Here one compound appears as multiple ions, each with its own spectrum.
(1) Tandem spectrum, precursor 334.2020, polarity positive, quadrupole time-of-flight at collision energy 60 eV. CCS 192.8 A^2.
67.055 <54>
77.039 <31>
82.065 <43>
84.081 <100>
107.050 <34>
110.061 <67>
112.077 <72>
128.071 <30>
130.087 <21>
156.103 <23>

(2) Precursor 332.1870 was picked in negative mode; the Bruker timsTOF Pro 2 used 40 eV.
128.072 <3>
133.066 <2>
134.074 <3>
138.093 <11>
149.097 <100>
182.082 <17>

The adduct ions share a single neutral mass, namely 333.1947 from 334.2020 as [M+H]+, 333.1943 from 332.1870 as [M-H]-.
Formula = C19H27NO4
Fragments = from the [M+H]+ precursor, 112.077 C6H10NO+, 110.061 C6H8NO+, 84.081 C5H10N+, 82.065 C5H8N+, 67.055 C5H7+
Smiles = CC(C)(C)c1ccc(OCCC(=O)N2CCC(C(=O)O)CC2)cc1
Name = 1-[3-(4-tert-butylphenoxy)propanoyl]piperidine-4-carboxylic acid
